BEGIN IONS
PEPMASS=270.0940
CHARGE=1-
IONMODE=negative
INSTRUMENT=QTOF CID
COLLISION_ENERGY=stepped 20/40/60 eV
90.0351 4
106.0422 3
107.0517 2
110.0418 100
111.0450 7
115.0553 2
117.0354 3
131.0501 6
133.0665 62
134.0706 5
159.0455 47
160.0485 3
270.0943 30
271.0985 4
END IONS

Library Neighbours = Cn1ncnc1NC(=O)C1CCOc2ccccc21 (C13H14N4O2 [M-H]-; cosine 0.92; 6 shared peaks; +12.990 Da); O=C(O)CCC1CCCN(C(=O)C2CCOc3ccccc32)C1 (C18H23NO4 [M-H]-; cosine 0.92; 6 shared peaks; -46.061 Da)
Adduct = [M-H]-
Formula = C16H14FNO2
Smiles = O=C(Nc1ccc(F)cc1)C1CCOc2ccccc21
